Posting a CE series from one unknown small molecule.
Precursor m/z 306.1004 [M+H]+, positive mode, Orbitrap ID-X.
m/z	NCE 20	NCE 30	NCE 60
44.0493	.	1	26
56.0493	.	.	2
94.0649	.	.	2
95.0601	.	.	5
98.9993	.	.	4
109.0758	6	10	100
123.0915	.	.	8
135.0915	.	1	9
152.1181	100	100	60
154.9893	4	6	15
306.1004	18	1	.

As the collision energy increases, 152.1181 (C8H14N3+) gives way to 109.0758 (C6H9N2+) as the dominant ion.
Peak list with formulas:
154.9893 C7H4ClO2+, 152.1181 C8H14N3+, 109.0758 C6H9N2+, 44.0493 C2H6N+
Formula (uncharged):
C15H16ClN3O2
Structure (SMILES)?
Cn1ncc2c1CCCN(C(=O)c1ccc(Cl)cc1O)C2
